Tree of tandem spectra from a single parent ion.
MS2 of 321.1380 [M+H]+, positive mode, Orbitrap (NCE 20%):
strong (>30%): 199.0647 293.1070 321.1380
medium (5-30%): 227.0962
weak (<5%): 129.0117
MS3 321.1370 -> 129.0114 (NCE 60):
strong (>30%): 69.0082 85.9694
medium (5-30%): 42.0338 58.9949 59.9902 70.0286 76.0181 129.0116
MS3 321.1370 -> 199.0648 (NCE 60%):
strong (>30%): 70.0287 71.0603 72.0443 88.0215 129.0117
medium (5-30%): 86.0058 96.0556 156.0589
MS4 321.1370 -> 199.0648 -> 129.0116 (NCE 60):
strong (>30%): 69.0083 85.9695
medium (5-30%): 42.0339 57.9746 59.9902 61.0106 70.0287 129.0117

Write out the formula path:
C15H21N4O2S+ -(C8H10O)-> C7H11N4OS+
Formula	C15H20N4O2S
Smiles	CCOc1nc(SCCOc2ccccc2)nc(N(C)C)n1
